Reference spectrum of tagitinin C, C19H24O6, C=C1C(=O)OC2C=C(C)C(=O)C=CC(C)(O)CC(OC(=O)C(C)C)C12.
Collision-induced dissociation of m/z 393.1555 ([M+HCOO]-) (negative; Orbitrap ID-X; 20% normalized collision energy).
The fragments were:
[44.9978,100%], [87.0448,37%], [217.1226,6%], [215.1070,6%], [259.0962,3%]
